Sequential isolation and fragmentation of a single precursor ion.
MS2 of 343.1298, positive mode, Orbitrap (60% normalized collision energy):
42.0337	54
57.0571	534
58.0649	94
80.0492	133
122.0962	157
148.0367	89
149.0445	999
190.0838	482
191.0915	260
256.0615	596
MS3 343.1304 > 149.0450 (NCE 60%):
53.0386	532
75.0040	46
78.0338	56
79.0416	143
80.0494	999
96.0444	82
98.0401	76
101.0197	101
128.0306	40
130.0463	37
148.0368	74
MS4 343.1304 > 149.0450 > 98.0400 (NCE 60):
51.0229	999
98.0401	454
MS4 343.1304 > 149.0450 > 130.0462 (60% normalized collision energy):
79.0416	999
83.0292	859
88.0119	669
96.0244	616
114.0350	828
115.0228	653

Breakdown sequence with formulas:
C13H22F3N2O3S+ -(C7H16NO3S)-> C6H6F3N+ -(F)-> C6H6F2N+
Adduct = [M+H]+
Formula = C13H21F3N2O3S
Smiles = N1(CC(=O)NC(C)C)CC2C(C(F)(F)F)(CCCS2(=O)=O)C1
